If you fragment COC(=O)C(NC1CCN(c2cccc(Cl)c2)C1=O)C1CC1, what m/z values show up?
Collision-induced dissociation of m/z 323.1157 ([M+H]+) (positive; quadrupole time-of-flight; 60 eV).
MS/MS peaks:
77.0387	5 <C6H5+>
81.0337	3 <C5H5O+>
85.0649	2 <C5H9O+>
94.0656	2 <C6H8N+>
96.0812	4 <C6H10N+>
104.0497	6 <C7H6N+>
105.0576	10 <C7H7N+>
110.9999	20 <C6H4Cl+>
113.0152	2 <C6H6Cl+>
130.0658	15 <C9H8N+>
131.0730	7 <C9H9N+>
138.0111	13 <C7H5ClN+>
140.0269	100 <C7H7ClN+>
166.0428	4 <C9H9ClN+>
194.0377	10 <C10H9ClNO+>
CCS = 179.0
